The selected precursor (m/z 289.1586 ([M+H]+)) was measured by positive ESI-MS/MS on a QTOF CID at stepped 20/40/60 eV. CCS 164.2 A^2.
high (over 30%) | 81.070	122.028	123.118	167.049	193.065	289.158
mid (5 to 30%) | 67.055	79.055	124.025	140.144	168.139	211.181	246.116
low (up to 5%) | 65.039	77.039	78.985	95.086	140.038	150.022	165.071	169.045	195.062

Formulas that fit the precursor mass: C13H22ClFN4 (-1.3 ppm), C13H24N2O3S (+1.9 ppm), C9H23F2N4O2P (-4.7 ppm), C14H17FN6 (+5.0 ppm), C10H22F2N2O5 (+5.7 ppm); 18 CHNOPSFCl formulas within 10 ppm. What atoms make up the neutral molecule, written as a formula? C13H24N2O3S. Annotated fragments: 193.065 C6H13N2O3S+; 168.139 C10H18NO+; 123.118 C9H15+; 122.028 C3H8NO2S+; 81.070 C6H9+. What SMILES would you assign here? CC1CC2CCCCC2N1C(=O)CN(C)S(C)(=O)=O.
